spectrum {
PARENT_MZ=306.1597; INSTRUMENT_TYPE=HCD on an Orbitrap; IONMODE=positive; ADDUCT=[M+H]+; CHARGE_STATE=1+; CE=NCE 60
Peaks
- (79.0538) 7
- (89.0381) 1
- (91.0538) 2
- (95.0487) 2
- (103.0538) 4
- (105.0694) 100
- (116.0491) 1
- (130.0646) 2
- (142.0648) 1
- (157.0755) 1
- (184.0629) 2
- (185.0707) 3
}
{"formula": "C19H19N3O", "fragments": "185.0707 C11H9N2O+, 105.0694 C8H9+, 103.0538 C8H7+, 79.0538 C6H7+", "rdbe": "12", "groups": "secondary amine; benzene ring; pyrimidine", "smiles": "Cc1ccc(CNCc2cccc(Oc3ncccn3)c2)cc1"}
